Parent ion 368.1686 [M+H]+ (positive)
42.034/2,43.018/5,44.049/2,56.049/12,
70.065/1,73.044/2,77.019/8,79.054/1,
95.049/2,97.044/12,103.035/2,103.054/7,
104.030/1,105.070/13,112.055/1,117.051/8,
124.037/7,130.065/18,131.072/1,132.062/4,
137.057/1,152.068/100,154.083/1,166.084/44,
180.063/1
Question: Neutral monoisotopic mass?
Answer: 367.1620
Question: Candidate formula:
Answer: C17H20F3N5O
Question: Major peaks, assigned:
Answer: 166.084 C7H11F3N+, 152.068 C6H9F3N+, 105.070 C8H9+, 97.044 C6H6F+, 56.049 C3H6N+
Question: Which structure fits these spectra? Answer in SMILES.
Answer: Cc1ccc(Cc2nnn(CC(=O)N3CCCC(C(F)(F)F)C3)n2)cc1
Question: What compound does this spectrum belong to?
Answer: 2-{5-[(4-methylphenyl)methyl]-2H-1,2,3,4-tetrazol-2-yl}-1-[3-(trifluoromethyl)piperidin-1-yl]ethan-1-one
Question: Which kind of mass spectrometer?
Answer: Orbitrap ID-X
Question: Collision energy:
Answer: NCE 60
